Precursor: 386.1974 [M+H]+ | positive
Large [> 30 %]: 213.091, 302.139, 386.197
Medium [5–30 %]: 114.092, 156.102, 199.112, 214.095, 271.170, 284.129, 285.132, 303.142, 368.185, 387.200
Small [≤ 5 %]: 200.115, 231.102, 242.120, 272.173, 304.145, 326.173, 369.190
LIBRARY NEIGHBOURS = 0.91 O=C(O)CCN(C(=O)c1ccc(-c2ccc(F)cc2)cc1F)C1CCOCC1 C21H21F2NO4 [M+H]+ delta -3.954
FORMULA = C22H27NO5
PRECURSOR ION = C22H28NO5+
FRAGMENTS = 302.139 C17H20NO4+, 284.129 C17H18NO3+, 213.091 C14H13O2+
SMILES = CC(C)c1cccc(-c2ccc(C(=O)N(CCC(=O)O)C3CCOCC3)o2)c1
INSTRUMENT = Bruker timsTOF Pro 2
COLLISION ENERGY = 20 eV
CCS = 196.2
